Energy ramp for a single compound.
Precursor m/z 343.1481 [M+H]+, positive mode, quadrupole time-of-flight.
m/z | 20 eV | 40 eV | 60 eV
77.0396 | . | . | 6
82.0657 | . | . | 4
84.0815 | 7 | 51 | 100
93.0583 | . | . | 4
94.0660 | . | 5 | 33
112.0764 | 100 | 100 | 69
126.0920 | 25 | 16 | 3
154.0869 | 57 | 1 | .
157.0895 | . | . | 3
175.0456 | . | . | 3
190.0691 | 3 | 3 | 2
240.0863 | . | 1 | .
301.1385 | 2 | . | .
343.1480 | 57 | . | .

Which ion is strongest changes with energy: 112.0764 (C6H10NO+) at the low end, 84.0815 (C5H10N+) at the high end.
Question: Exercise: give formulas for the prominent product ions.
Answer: 154.0869 C8H12NO2+; 126.0920 C7H12NO+; 112.0764 C6H10NO+; 94.0660 C6H8N+; 84.0815 C5H10N+
Question: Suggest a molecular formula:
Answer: C19H22N2O2S
Question: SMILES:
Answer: CC(=O)N1CCC(C(=O)Nc2cccc(-c3sccc3C)c2)CC1
